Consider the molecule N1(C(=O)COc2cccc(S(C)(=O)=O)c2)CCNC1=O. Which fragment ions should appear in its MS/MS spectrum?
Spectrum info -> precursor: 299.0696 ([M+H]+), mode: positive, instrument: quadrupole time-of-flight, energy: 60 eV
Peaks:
65.0415 / 6
70.0293 / 46 = C3H4NO+
77.0378 / 10 = C6H5+
77.0407 / 7
94.0413 / 17 = C6H6O+
99.0567 / 20 = C4H7N2O+
123.0448 / 12
127.0512 / 100 = C5H7N2O2+
